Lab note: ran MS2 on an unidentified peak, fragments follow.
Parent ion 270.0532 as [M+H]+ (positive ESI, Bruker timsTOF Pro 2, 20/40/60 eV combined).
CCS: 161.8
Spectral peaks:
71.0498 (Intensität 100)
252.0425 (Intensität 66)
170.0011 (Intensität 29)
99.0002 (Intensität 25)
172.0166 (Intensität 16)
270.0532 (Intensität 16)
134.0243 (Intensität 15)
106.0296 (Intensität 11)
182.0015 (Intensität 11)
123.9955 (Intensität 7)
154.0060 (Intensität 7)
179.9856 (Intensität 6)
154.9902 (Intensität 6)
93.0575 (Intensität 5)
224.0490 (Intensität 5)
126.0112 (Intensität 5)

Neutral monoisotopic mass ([M+H]+): 270.0532 - 1.0073 = 269.0459 Da
33 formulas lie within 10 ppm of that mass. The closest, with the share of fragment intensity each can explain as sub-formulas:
C12H12ClNO4 +1.6 ppm, 100%
C11H12NO5P +2.3 ppm, 100%
C10H8FN3O5 +4.2 ppm, 100%
Product-ion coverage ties C12H12ClNO4 with C11H12NO5P; formula assigned as C12H12ClNO4 (+1.6 ppm, RDBE 7).
Breaking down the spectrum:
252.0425 C12H11ClNO3+, loss of water (H2O)
182.0015 C8H5ClNO2+, loss of C4H8O2
172.0166 C7H7ClNO2+, loss of C5H6O2
170.0011 C7H5ClNO2+, loss of C5H8O2
154.0060 C7H5ClNO+, loss of C5H8O3
134.0243 C7H4NO2+, loss of C5H9ClO2
123.9955 C6H3ClN+, loss of C6H10O4
106.0296 C6H4NO+, loss of C6H9ClO3
71.0498 C4H7O+, loss of C8H6ClNO3
Proposed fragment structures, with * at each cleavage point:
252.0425 *C(=O)c1cc(NC(=O)C2CCCO2)ccc1Cl
182.0015 *C(=O)Nc1ccc(Cl)c(C(*)=O)c1
172.0166 *Nc1ccc(Cl)c(C(=O)O)c1
170.0011 *Nc1ccc(Cl)c(C(=O)O)c1
So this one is 2-chloro-5-[(2S)-oxolane-2-amido]benzoic acid, C12H12ClNO4, with SMILES O=C(O)c1cc(NC(=O)C2CCCO2)ccc1Cl.
Stereoisomers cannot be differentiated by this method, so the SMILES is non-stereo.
